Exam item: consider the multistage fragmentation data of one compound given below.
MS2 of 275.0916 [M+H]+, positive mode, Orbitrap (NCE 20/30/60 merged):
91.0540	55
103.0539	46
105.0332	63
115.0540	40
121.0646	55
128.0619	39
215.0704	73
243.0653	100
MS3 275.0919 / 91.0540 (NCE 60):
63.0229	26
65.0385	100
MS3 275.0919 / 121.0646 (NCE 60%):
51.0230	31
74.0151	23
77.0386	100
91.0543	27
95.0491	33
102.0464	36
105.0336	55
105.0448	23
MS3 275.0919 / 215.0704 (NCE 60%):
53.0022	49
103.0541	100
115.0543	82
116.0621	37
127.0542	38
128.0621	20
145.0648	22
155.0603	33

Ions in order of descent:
C15H15O5+, minus C8H8O5 gives C7H7+
C15H15O5+, minus C7H6O4 gives C8H9O+
C15H15O5+, minus C2H4O2 gives C13H11O3+
Which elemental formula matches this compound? C15H14O5. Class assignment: Dihydrofurans / Furanones. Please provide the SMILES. COC1=CC(=O)OC1=C(OC)C1OC1c1ccccc1.
